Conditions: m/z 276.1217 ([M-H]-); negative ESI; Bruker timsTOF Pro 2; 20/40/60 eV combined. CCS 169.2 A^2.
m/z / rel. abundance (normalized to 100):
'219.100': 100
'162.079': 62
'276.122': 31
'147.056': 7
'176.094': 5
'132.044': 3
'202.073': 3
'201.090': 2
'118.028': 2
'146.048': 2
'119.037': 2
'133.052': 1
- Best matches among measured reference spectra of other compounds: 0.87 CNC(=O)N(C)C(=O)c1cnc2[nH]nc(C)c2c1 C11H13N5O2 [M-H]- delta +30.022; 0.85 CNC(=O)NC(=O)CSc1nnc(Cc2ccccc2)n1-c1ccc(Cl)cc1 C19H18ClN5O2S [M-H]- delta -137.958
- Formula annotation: C11H15N7O2
- Main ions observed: 219.100 C9H11N6O-; 176.094 C8H10N5-; 162.079 C7H8N5-
- Annotated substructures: amide; imide; urea; imidazole; pyrimidine
- Top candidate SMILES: CNC(=O)NC(=O)Cn1cnc2c(N(C)C)ncnc21
- Name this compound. 1-{2-[6-(dimethylamino)-9H-purin-9-yl]acetyl}-3-methylurea
